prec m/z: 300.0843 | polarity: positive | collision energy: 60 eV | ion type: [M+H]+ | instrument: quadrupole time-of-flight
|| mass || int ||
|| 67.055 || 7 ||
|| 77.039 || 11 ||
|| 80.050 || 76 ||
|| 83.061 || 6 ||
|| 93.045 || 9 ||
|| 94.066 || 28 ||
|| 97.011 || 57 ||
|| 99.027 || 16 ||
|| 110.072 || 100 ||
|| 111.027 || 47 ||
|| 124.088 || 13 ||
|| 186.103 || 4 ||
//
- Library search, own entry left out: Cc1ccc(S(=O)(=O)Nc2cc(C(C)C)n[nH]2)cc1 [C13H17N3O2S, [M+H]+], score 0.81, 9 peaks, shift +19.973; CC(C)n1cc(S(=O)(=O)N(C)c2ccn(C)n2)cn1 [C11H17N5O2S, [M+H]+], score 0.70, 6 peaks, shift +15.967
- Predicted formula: C12H17N3O2S2
- Precursor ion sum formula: C12H18N3O2S2+
- how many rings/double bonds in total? 6
- Give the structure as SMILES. Cc1cc(S(=O)(=O)Nc2cc(C(C)C)n[nH]2)sc1C
